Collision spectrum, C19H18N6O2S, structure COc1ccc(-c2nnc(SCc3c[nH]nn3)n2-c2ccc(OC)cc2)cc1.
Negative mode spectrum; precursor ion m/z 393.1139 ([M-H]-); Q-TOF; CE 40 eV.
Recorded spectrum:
265.087,20 / 280.110,44 C16H14N3O2- / 280.143,4 / 297.057,100 / 312.080,77 C16H14N3O2S- / 313.079,6
